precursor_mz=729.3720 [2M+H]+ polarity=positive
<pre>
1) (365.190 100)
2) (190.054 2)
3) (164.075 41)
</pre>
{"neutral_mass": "364.1821", "formula": "C19H28N2O3S", "fragments": "164.075 C6H14NO2S+", "groups": "sulfone; urea; benzene ring; pyrrolidine", "smiles": "CS(=O)(=O)CC1CCN(C(=O)NC2CCC(Cc3ccccc3)C2)C1", "instrument": "Bruker timsTOF Pro 2", "collision_energy": "40 eV", "ccs": "262.0"}
